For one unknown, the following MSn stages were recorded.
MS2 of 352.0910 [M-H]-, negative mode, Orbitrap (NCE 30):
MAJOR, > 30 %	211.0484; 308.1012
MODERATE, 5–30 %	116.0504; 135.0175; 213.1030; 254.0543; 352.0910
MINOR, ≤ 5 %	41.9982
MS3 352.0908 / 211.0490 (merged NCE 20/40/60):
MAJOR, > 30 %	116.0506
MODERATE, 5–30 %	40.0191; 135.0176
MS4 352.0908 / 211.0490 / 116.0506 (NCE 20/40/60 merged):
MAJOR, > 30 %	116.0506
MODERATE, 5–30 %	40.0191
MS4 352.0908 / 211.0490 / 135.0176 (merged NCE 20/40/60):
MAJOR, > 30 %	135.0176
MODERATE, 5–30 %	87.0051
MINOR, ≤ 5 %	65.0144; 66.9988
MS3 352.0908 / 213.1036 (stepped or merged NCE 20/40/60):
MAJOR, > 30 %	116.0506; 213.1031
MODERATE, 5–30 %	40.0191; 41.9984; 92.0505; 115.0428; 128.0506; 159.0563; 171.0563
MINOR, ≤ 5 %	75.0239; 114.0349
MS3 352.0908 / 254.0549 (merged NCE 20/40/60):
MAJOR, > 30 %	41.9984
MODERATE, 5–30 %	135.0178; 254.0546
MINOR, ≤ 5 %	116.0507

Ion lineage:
C16H13F3N3O3-, minus C6H7NO3 gives C10H6F3N2-, minus C2F3N gives C8H6N-
C16H13F3N3O3-, minus C6H7NO3 gives C10H6F3N2-, minus C6H4 gives C4H2F3N2-
C16H13F3N3O3-, minus C5H6O2 gives C11H7F3N3O-
{"formula": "C16H14F3N3O3", "smiles": "O=C(O)C1CCN(C(=O)c2cccc(-n3ccc(C(F)(F)F)n3)c2)C1"}
